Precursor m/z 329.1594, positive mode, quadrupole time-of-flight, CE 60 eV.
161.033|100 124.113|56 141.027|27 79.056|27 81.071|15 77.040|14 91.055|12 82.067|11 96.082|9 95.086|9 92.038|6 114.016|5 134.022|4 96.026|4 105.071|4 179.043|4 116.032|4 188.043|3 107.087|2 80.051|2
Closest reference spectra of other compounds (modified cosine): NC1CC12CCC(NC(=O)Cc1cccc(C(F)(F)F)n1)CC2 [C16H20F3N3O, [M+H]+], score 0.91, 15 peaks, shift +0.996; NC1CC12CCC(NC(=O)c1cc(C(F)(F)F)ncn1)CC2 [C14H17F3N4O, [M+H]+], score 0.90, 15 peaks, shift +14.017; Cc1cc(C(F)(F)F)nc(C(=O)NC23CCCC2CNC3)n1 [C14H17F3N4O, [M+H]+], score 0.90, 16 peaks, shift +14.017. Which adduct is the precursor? [M+H]+. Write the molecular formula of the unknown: C15H19F3N4O. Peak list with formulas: 161.033 C6H4F3N2+; 124.113 C8H14N+; 96.082 C6H10N+; 82.067 C5H8N+; 81.071 C6H9+. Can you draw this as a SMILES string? Cc1cc(C(F)(F)F)nc(C(=O)NC2CCC3(CC2)CC3N)n1.
